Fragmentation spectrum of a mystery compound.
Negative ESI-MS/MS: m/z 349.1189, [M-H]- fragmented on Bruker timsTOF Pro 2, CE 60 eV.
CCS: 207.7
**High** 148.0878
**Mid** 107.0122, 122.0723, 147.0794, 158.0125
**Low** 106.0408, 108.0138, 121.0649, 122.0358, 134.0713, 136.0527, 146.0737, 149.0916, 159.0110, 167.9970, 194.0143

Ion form [M-H]-; neutral M computed as 349.1189 + 1.0073 = 350.1262.
Formula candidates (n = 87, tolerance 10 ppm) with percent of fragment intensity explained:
C10H16F2N8O4 -0.2 ppm, 100%
C12H22N4O6S +0.5 ppm, 100%
C15H19ClN6O2 +1.1 ppm, 99%
Candidates C15H19ClN6O2 and C10H16F2N8O4 explain the spectrum equally; C15H19ClN6O2 is correct (+1.1 ppm, RDBE 9).
Annotated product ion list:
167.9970 C6H3ClN3O-, loss of C9H15N3O
158.0125 C5H5ClN3O-, loss of C10H13N3O
148.0878 C8H10N3-, loss of C7H8ClN3O2
122.0723 C6H8N3-, loss of C9H10ClN3O2
Substructures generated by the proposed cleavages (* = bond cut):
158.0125 *Nc1nc(OC)ncc1Cl
148.0878 *CCC(*)c1nc(C2CC2)n[nH]1
122.0723 *C(*)c1nc(C2CC2)n[nH]1
The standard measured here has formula C15H19ClN6O2 and structure COc1ncc(Cl)c(NCC2CCC(c3nc(C4CC4)n[nH]3)O2)n1.
Can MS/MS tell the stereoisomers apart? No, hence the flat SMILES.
